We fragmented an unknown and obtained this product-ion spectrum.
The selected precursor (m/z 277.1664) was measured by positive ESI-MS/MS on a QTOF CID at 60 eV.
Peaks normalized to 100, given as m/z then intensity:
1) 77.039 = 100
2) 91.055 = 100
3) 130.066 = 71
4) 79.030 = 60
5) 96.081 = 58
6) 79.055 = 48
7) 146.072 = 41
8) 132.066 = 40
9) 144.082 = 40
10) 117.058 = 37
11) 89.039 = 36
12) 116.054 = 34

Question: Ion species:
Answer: [M+H]+
Question: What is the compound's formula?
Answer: C14H20N4O2
Question: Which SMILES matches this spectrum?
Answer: NC(=O)c1ccc(N2CCCC3(CCCCO3)C2)nn1
Question: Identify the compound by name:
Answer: 6-{1-oxa-8-azaspiro[5.5]undecan-8-yl}pyridazine-3-carboxamide
